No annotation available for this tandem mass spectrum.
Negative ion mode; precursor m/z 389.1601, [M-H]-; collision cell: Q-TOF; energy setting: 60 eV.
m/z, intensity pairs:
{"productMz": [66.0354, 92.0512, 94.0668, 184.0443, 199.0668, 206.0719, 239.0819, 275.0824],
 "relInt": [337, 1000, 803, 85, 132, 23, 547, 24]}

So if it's [M-H]-, the molecule itself is 389.1601 + 1.0073 = 390.1674 Da.
Accurate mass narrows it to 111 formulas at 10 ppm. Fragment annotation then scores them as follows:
C15H19FN10O2 -0.7 ppm, 100%
C20H21F3N4O +1.6 ppm, 100%
C16H23N8O2P -2.0 ppm, 100%
Fragments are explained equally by C20H21F3N4O and C15H19FN10O2; identified formula C20H21F3N4O (+1.6 ppm, RDBE 11).
Interpreting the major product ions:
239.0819 C12H10F3N2-, loss of C8H10N2O
199.0668 C12H8FN2-, loss of C8H12F2N2O
94.0668 C6H8N-, loss of C14H12F3N3O
66.0354 C4H4N-, loss of C16H16F3N3O
Fragments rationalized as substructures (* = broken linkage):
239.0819 *c1ccc(-n2nc(C)cc2C)cc1C(F)(F)F
94.0668 *C1(C#N)CCCC1
What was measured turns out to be Cc1cc(C)n(-c2ccc(CNC(=O)C3(C#N)CCCC3)c(C(F)(F)F)c2)n1, i.e. C20H21F3N4O.
